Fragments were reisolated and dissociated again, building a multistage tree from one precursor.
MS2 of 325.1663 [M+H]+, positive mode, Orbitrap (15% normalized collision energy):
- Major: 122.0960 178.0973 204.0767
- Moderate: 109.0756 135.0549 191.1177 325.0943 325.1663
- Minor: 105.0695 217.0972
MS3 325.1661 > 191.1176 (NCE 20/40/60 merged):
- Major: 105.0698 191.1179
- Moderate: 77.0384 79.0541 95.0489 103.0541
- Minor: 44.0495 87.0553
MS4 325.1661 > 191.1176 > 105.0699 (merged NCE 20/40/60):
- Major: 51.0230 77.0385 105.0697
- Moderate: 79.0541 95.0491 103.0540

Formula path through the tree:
C18H21N4O2+ -(C7H6N2O)-> C11H15N2O+ -(C3H6N2O)-> C8H9+
1. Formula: C18H20N4O2
2. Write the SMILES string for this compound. O=C(NCCc1ccccc1)NCCn1cc(-c2ccco2)cn1
